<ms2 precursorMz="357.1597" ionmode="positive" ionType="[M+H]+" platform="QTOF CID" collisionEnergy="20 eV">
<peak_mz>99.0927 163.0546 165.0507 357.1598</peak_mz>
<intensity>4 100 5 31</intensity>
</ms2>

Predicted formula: C15H24N4O4S. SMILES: C1CN(S(=O)(=O)N2CCN(C)CC2)CCN1C(=O)c1occc1C.
